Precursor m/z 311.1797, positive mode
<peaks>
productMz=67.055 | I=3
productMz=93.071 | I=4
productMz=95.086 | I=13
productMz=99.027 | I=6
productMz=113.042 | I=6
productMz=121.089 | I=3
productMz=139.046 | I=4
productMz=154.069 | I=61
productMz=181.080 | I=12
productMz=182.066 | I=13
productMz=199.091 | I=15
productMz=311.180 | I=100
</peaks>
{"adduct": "[M+H]+", "candidate_formulas": "C11H21F3N6O (-1.5 ppm), C14H31O3PS (-2.4 ppm), C16H26N2O2S (+3.0 ppm), C13H25ClF2N4 (-3.7 ppm), C13H30N2O2S2 (-7.9 ppm); 25 CHNOPSFCl formulas within 10 ppm", "formula": "C16H26N2O2S", "precursor_ion": "C16H27N2O2S+", "fragments": "199.091 C9H15N2OS+, 182.066 C9H12NOS+, 181.080 C9H13N2S+, 154.069 C8H12NS+, 139.046 C7H9NS+, 95.086 C7H11+, 93.071 C7H9+", "smiles": "Cc1sc(CC(=O)NC2CCC(CO)CC2)nc1C(C)C", "instrument": "Bruker timsTOF Pro 2", "collision_energy": "stepped 20/40/60 eV", "ccs": "184.9"}
